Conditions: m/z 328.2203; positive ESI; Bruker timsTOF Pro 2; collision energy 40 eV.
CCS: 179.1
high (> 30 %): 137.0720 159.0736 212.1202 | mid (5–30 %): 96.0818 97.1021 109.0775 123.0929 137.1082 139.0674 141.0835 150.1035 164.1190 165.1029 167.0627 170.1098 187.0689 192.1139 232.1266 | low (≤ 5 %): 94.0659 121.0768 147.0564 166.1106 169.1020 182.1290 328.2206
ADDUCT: [M+H]+
FORMULA: C17H27F2N3O
FRAGMENTS: 232.1266 C10H16F2N3O+, 212.1202 C10H15FN3O+, 192.1139 C10H14N3O+, 187.0689 C8H9F2N2O+, 167.0627 C8H8FN2O+, 159.0736 C7H9F2N2+, 137.0720 C7H9N2O+, 97.1021 C7H13+
SMILES: CCN(C(=O)Cc1c(C)nn(C(F)F)c1C)C1CCCCC1C
